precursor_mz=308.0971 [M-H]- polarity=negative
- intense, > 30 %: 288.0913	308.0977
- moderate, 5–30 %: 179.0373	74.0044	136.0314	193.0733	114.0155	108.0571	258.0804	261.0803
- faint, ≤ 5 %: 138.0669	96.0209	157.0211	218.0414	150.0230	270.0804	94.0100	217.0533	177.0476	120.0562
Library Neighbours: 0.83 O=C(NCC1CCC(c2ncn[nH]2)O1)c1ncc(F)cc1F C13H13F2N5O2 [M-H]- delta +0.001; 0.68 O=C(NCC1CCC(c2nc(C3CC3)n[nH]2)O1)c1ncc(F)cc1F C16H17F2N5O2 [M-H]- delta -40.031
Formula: C13H13F2N5O2
Neutral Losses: FH (hydrogen fluoride) to 288.0913
Smiles: O=C(NCC1CCOC1c1ncn[nH]1)c1ncc(F)cc1F
Instrument: Bruker timsTOF Pro 2
Collision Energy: stepped 20/40/60 eV
Ccs: 167.8
